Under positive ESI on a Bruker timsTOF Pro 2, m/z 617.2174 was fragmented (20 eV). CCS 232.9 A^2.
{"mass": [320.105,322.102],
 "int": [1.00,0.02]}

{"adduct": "[2M+Na]+", "formula": "C13H19N3O3S"}
